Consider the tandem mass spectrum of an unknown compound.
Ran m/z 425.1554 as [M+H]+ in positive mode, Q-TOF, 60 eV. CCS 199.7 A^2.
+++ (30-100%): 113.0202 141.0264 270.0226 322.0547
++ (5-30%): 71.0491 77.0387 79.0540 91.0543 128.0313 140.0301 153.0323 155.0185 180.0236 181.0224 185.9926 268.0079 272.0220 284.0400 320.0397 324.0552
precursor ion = C20H24ClF2N4O2+
fragments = 268.0079 C11H5ClF2N3O+; 113.0202 C6H3F2+; 71.0491 C4H7O+
diagnostic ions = 77.0387 = phenyl
formula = C20H23ClF2N4O2
rdbe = 10
groups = primary amine, benzene ring, piperidine, aryl fluoride, aryl chloride
smiles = NC1CCCOC1C1CCN(c2cnn(-c3ccc(F)cc3F)c(=O)c2Cl)CC1
